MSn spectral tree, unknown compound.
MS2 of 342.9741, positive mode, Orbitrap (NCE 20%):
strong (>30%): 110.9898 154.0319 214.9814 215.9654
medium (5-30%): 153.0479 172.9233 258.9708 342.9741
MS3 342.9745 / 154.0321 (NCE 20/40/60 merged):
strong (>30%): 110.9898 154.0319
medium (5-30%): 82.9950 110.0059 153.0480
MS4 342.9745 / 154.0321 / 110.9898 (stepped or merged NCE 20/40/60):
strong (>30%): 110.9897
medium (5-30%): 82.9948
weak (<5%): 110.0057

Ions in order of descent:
C12H12BrN2O3S+, minus C5H4BrNO2 gives C7H8NOS+, minus C2H5N gives C5H3OS+
Adduct: [M+H]+
Formula: C12H11BrN2O3S
Smiles: O=C(NCCNC(=O)c1cccs1)c1ccc(Br)o1
